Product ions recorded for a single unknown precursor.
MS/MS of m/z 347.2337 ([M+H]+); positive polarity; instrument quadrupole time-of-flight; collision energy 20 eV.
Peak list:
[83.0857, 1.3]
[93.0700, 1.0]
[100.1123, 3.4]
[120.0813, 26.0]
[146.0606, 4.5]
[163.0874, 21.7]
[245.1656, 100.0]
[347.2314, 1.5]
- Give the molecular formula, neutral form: C20H30N2O3
- Substructures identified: urea; benzene ring
- Best-matching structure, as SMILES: CC(NC(=O)NCc1ccc(COC2CCOCC2)cc1)C1CCC1
- Which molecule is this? 3-(1-cyclobutylethyl)-1-({4-[(oxan-4-yloxy)methyl]phenyl}methyl)urea
